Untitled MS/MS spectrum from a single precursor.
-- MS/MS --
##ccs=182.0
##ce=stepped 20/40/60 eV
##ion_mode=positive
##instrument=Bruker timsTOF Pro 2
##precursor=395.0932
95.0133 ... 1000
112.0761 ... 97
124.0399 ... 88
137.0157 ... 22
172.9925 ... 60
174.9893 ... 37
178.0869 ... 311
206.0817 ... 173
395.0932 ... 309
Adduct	[M+H]+
Formula	C19H20Cl2N2O3
Smiles	O=C(NCCc1ccc(Cl)cc1Cl)C1CCN(C(=O)c2ccco2)CC1
